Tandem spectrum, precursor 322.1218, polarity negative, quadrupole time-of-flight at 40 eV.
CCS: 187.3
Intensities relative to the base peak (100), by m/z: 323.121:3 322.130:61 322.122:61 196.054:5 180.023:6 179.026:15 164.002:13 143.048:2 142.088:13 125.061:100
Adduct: [M-H]-
Formula: C17H22ClNO3
Smiles: CC(Cc1ccccc1Cl)C(=O)NC1CCC(C(=O)O)CC1
